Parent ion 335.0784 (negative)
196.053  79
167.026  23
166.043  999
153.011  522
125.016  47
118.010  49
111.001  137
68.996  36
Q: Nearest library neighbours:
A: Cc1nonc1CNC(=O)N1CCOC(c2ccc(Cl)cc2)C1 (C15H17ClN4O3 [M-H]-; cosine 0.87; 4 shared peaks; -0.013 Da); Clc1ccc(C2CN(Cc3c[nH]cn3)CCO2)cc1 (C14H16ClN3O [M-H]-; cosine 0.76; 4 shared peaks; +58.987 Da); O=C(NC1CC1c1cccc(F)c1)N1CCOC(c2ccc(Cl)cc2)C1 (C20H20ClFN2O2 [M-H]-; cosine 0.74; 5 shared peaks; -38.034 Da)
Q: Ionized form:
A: [M-H]-
Q: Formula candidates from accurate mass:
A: C14H16ClF3N2O2 (+1.3 ppm), C13H16F3N2O3P (+1.8 ppm), C10H17N4O7P (+6.5 ppm), C9H19ClF2N4O3S (+6.6 ppm), C12H15ClF6N2 (+8.6 ppm); 94 CHNOPSFCl formulas within 10 ppm
Q: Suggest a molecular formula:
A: C14H16ClF3N2O2
Q: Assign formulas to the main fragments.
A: 196.053 C10H11ClNO-; 166.043 C9H9ClN-; 153.011 C8H6ClO-; 68.996 CF3-
Q: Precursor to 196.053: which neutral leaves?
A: C4H4F3NO
Q: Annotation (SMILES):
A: CC(NC(=O)N1CCOC(c2ccc(Cl)cc2)C1)C(F)(F)F
Q: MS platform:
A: Bruker timsTOF Pro 2
Q: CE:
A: 40 eV
Q: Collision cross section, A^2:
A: 173.3
